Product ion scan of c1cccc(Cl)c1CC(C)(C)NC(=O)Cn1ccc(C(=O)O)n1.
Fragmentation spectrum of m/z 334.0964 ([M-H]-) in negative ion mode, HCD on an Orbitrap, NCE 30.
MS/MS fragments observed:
strong (>30%): 125.016 124.051 164.082
medium (5-30%): 107.024 123.056 41.998 67.030 81.045
